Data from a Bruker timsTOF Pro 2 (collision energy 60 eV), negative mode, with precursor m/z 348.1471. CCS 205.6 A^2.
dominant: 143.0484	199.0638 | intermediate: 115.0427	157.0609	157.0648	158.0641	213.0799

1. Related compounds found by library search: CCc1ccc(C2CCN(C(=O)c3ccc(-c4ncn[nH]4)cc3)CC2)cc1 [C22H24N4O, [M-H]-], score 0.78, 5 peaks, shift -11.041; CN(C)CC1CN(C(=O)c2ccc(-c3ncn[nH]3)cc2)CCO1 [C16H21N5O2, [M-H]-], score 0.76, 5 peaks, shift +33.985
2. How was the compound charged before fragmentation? [M-H]-
3. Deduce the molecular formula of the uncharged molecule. C19H19N5O2
4. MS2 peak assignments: 213.0799 C11H9N4O-; 199.0638 C10H7N4O-; 157.0648 C11H9O-; 115.0427 C8H5N-
5. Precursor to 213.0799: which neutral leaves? C8H9NO
6. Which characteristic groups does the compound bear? amide, benzene ring, pyridine, pyrrolidine
7. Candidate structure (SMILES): O=C(c1ccc(-c2ncn[nH]2)cc1)N1CCC(OCc2ccncc2)C1
